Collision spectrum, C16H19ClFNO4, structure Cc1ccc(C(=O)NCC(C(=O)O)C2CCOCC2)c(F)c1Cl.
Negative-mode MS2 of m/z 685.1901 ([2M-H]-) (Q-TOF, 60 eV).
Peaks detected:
342.092 <1.00> <C16H18ClFNO4->,
186.011 <0.53>,
155.072 <0.04>,
143.071 <0.03> <C7H11O3->,
188.014 <0.03>
